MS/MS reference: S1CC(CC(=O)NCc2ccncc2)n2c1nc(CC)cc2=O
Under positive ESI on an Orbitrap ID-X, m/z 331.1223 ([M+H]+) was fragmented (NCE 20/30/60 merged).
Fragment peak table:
less abundant [5-30%]: m/z 140.0164,195.0587
abundant [30-100%]: m/z 92.0492,136.0756,175.0866,223.0535,331.1219
